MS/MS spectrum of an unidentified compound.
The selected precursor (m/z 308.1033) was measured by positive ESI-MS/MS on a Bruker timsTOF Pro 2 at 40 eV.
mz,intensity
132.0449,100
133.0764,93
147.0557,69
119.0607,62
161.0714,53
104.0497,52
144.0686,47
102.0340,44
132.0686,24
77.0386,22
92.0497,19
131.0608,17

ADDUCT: [M+H]+
FORMULA: C17H13N3O3
SMILES: N#Cc1ccccc1OCC(=O)N1CC(=O)Nc2ccccc21
